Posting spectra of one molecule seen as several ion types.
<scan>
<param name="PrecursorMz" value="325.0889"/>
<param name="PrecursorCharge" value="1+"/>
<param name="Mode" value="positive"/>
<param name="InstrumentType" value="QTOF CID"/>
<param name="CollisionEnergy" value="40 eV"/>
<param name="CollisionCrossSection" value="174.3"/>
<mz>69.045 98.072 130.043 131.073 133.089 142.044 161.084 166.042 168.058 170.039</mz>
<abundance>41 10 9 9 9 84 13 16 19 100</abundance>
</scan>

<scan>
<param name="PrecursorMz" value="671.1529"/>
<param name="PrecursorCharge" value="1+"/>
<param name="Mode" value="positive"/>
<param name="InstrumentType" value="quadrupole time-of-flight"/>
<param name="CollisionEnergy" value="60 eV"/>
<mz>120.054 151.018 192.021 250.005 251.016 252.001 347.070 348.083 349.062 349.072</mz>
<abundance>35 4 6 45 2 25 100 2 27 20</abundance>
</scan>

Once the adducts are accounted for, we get 324.0816 from 325.0889 as [M+H]+; 324.0818 from 671.1529 as [2M+Na]+.
Formula: C14H17ClN4OS
Fragments: from the [2M+Na]+ precursor, 347.070 C14H17ClN4NaOS+; 120.054 C4H7N3Na+
Smiles: Cc1cc(C)c(NC(=O)CSc2nnc(C)n2C)c(Cl)c1
